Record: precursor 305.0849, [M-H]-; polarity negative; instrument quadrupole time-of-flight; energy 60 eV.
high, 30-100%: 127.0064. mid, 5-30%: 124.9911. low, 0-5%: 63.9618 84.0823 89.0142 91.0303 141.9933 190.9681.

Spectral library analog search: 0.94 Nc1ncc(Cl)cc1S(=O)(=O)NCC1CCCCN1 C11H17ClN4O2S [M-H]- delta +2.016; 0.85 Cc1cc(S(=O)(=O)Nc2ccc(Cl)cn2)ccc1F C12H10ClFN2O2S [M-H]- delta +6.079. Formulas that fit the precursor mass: C9H13ClF2N8 (+0.7 ppm), C11H19ClN4O2S (+1.5 ppm), C6H20Cl2N8S (+4.3 ppm), C7H17F2N4O5P (+5.6 ppm), C10H16FN4O4P (+9.3 ppm); 54 CHNOPSFCl formulas within 10 ppm. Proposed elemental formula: C11H19ClN4O2S. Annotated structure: CC(C)C(C)(CN)NS(=O)(=O)c1cc(Cl)cnc1N.
